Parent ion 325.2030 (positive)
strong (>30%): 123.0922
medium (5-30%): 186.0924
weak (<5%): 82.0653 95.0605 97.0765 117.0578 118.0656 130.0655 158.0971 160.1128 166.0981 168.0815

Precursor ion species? [M+H]+
Neutral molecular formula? C19H24N4O
What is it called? N-[1-(1,3-dimethyl-1H-pyrazol-4-yl)ethyl]-1-propyl-1H-indole-2-carboxamide
Structure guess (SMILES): CCCn1c(C(=O)NC(C)c2cn(C)nc2C)cc2ccccc21
Instrument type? Bruker timsTOF Pro 2
CE: 40 eV
Collision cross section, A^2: 189.0
